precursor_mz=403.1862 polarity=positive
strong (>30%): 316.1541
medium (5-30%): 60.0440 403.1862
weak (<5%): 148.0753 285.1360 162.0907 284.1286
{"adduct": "[M+H]+", "formula": "C21H26N2O6", "class": "Phenylpropanoids and polyketides / Stilbenes", "smiles": "COc1ccc(C=Cc2cc(OC)c(OC)c(OC)c2)cc1NC(=O)C(N)CO", "name": "Ombrabulin", "instrument": "Orbitrap ID-X", "collision_energy": "20% (normalized)"}
